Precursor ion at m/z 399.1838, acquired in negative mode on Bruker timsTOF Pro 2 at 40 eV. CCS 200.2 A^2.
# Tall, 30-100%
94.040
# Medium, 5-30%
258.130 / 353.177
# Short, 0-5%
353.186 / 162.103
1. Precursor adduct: [M+HCOO]-
2. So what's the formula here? C20H23FN4O
3. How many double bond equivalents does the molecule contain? 11
4. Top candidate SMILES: C(=O)(NCC1(c2ccc(F)cc2)CC1)C1CCN(c2cnccn2)CC1
5. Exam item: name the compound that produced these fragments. N-{[1-(4-fluorophenyl)cyclopropyl]methyl}-1-(pyrazin-2-yl)piperidine-4-carboxamide
